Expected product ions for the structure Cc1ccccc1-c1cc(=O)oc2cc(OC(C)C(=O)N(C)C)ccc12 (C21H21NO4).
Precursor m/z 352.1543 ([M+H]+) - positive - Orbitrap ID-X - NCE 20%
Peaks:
46.065 | 38; 72.081 | 58; 100.076 | 69; 101.083 | 85; 253.086 | 87; 279.102 | 50; 307.097 | 4; 352.155 | 100
